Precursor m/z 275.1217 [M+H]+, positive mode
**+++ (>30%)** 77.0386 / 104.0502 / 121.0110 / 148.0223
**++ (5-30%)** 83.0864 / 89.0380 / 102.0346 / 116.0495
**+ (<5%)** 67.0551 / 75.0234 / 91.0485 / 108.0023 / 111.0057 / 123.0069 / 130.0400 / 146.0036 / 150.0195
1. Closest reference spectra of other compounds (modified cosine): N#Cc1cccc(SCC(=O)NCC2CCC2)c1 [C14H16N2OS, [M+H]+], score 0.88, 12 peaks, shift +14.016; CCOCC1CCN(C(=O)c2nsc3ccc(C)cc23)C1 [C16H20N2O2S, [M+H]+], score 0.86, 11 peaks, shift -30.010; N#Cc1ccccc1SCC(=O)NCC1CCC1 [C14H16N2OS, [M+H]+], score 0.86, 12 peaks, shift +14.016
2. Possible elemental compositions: C15H18N2OS (+1.6 ppm), C13H23O2PS (-4.4 ppm), C11H18N2O6 (-7.5 ppm); 27 CHNOPSFCl formulas within 10 ppm
3. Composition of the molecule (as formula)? C15H18N2OS
4. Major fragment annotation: 148.0223 C8H6NS+; 121.0110 C7H5S+; 104.0502 C7H6N+; 102.0346 C7H4N+; 77.0386 C6H5+
5. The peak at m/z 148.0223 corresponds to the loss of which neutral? C7H13NO
6. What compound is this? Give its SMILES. S(CC(=O)NC1CCCCC1)c1cccc(C#N)c1
7. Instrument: Bruker timsTOF Pro 2
8. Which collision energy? 60 eV
9. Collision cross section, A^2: 168.3
